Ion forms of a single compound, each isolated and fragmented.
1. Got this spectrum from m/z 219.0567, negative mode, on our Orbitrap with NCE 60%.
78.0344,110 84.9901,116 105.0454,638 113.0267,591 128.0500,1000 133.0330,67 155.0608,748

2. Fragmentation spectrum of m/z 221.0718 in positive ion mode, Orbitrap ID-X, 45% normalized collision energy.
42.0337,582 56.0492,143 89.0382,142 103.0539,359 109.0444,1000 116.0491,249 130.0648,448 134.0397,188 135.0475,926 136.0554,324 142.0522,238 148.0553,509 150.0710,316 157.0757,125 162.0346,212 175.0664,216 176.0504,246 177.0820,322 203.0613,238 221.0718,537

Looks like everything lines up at 220.0640 from 219.0567 as [M-H]-, 220.0645 from 221.0718 as [M+H]+ neutral.
FORMULA: C11H9FN2O2
FRAGMENTS: from the [M-H]- precursor, 155.0608 C10H7N2-
NAME: 2-fluoro-5-(1-methyl-1H-pyrazol-4-yl)benzoic acid
SMILES: Cn1cc(-c2ccc(F)c(C(=O)O)c2)cn1
